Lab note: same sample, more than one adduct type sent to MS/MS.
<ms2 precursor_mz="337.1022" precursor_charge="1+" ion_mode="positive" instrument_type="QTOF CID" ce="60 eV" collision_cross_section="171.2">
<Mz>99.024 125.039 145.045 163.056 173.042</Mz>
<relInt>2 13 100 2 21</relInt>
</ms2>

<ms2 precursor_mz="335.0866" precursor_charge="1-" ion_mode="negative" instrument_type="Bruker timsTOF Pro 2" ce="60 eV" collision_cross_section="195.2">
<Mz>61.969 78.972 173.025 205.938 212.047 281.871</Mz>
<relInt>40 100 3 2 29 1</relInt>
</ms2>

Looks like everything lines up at 336.0949 from 337.1022 as [M+H]+, 336.0939 from 335.0866 as [M-H]- neutral.
{"formula": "C16H17FN2O3S", "fragments": "from the [M-H]- precursor, 78.972 HNO2S-; 61.969 NOS-", "smiles": "c1cc(F)c2ccccc2c1C(=O)N1CCCC(S(N)(=O)=O)C1"}
